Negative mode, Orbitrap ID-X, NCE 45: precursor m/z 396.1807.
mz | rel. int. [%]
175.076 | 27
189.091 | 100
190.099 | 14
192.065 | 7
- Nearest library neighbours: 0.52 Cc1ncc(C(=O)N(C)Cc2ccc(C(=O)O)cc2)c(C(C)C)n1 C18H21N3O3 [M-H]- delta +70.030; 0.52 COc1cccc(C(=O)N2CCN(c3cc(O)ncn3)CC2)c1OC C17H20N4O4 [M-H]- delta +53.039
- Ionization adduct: [M-H]-
- Neutral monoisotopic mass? 397.1889
- Molecular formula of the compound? C23H27NO5
- Note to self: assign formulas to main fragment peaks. 192.065 C10H10NO3-; 190.099 C12H14O2-; 189.091 C12H13O2-; 175.076 C11H11O2-
- Which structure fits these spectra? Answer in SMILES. CCOC(=O)c1ccc(NC(=O)C2(c3ccc(OC)c(OC)c3)CCCC2)cc1
- Which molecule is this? ethyl 4-({[1-(3,4-dimethoxyphenyl)cyclopentyl]carbonyl}amino)benzoate
